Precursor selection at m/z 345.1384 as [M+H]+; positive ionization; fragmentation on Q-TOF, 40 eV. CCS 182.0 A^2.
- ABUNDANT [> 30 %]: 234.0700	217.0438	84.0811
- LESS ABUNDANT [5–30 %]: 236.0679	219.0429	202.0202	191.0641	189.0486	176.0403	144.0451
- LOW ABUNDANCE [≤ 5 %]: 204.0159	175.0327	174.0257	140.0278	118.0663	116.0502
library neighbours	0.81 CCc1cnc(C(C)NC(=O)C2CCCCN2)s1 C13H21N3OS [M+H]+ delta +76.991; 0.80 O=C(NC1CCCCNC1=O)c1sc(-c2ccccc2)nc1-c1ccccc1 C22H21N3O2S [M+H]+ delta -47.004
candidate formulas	C13H23ClF2N2O4 (-0.9 ppm), C17H20N4O2S (+1.2 ppm), C16H22ClFN2O3 (+2.4 ppm), C14H18F6N2O (-3.5 ppm), C17H25FO2S2 (+9.1 ppm); 72 CHNOPSFCl formulas within 10 ppm
formula	C17H20N4O2S
fragments	234.0700 C11H12N3OS+, 217.0438 C11H9N2OS+, 202.0202 C10H6N2OS+, 191.0641 C10H11N2S+, 84.0811 C5H10N+
smiles	CSc1ncc(C(=O)NC2CCCCNC2=O)n1-c1ccccc1
